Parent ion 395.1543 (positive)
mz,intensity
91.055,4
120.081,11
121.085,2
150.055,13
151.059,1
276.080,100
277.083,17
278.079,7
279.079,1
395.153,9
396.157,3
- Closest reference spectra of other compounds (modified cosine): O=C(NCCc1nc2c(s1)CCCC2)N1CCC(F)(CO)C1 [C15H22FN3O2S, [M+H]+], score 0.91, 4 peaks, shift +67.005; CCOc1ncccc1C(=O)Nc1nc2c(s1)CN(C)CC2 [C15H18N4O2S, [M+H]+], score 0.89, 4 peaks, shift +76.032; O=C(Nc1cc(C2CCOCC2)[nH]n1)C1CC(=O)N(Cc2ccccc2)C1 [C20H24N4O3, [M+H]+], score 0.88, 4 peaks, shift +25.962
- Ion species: [M+H]+
- Write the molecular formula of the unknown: C21H22N4O2S
- Structural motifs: amide, tertiary amine, benzene ring, pyridine, thiazole
- Translate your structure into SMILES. CCOc1ccc(C(=O)Nc2nc3c(s2)CN(Cc2ccccc2)CC3)cn1
- Identified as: N-{5-benzyl-4H,5H,6H,7H-[1,3]thiazolo[5,4-c]pyridin-2-yl}-6-ethoxypyridine-3-carboxamide
- Instrument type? Bruker timsTOF Pro 2
- CE: 20 eV
- CCS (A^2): 207.7
